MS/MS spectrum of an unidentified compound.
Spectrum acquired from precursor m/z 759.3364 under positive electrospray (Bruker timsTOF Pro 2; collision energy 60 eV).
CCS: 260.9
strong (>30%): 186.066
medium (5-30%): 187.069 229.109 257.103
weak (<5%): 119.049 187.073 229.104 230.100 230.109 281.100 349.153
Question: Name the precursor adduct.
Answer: [2M+H]+
Question: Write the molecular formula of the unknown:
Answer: C20H21N5O3
Question: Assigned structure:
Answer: COc1cccc(NC(=O)CN(C)C(=O)c2ccc(Cn3cncn3)cc2)c1
